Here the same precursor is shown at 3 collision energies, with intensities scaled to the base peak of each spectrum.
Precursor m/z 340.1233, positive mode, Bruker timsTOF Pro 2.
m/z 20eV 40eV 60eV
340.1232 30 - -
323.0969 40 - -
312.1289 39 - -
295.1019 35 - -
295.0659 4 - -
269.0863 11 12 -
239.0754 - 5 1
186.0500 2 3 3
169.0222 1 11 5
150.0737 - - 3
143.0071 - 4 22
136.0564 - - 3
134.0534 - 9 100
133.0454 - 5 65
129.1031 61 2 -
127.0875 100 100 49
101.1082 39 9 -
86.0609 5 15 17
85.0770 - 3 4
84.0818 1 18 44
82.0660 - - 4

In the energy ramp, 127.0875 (C6H11N2O+) starts as the base peak and 134.0534 (C9H7F+) ends as it.
Q: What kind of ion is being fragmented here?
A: [M+H]+
Q: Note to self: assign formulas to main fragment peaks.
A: 323.0969 C16H17ClFN2O2+; 312.1289 C15H20ClFN3O+; 295.1019 C15H17ClFN2O+; 269.0863 C13H15ClFN2O+; 169.0222 C9H7ClF+; 143.0071 C7H5ClF+; 134.0534 C9H7F+; 133.0454 C9H6F+
Q: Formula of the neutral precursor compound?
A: C16H19ClFN3O2
Q: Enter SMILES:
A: CC1C(=O)NCCCN1C(=O)NC1CC1c1c(F)cccc1Cl
Q: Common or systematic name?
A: N-[(1R,2S)-2-(2-chloro-6-fluorophenyl)cyclopropyl]-2-methyl-3-oxo-1,4-diazepane-1-carboxamide
